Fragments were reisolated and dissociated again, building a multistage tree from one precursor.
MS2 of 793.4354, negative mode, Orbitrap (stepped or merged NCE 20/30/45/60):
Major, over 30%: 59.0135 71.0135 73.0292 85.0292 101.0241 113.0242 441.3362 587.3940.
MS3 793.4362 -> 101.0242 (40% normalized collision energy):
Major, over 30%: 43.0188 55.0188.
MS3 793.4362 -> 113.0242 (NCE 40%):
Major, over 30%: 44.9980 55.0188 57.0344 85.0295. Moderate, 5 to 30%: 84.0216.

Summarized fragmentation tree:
C42H65O14- -(C38H60O11)-> C4H5O3-
C42H65O14- -(C37H60O11)-> C5H5O3-
- How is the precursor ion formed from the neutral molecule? [M-H]-
- Molecular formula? C42H66O14
- Can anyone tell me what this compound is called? Quinovic acid glycoside 2
- Output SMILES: CC1CCC2(C(=O)O)CCC3(C(=O)O)C(=CCC4C5(C)CCC(OC6OC(C)C(O)C(OC7OC(CO)C(O)C(O)C7O)C6O)C(C)(C)C5CCC43C)C2C1C
- Reported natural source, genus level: Uncaria
